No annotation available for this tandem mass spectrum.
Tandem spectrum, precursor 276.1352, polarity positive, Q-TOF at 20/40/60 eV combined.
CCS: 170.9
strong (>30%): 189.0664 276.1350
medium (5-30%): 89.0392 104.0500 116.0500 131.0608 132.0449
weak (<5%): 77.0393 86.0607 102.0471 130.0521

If [M+H]+ is correct, the neutral compound is 276.1352 - 1.0073 = 275.1279 Da.
10 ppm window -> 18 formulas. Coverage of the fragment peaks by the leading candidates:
C14H17N3O3 +3.4 ppm, 99%
C10H21F3NO2P +6.3 ppm, 63%
C9H18ClN7O +6.5 ppm, 65%
C8H18N7O2P +7.1 ppm, 75%
With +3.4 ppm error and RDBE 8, C14H17N3O3 fits the fragments better than the alternatives.
MS2 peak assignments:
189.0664 C10H9N2O2+, loss of morpholine (C4H9NO)
131.0608 C8H7N2+, loss of C6H11NO3
116.0500 C8H6N+, loss of C6H12N2O3
104.0500 C7H6N+, loss of C7H12N2O3
89.0392 C7H5+, loss of C7H13N3O3
Fragmentation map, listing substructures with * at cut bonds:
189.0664 *Cc1cccc(-c2noc(CO)n2)c1
89.0392 *Cc1cccc(*)c1
These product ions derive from C(c1cccc(-c2noc(CO)n2)c1)N1CCOCC1, molecular formula C14H17N3O3.
